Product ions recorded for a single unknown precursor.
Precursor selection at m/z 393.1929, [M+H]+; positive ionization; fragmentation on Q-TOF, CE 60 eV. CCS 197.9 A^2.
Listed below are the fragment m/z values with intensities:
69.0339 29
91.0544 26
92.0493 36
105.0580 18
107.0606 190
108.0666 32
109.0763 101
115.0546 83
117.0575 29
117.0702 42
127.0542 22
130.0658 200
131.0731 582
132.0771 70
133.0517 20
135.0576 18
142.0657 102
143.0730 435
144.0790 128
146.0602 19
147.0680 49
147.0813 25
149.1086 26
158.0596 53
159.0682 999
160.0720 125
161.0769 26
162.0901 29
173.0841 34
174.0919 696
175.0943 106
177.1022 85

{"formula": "C22H24N4O3", "smiles": "COc1ccc2[nH]cc(CCNC(=O)Nc3ccc(NC(=O)C4CC4)cc3)c2c1"}
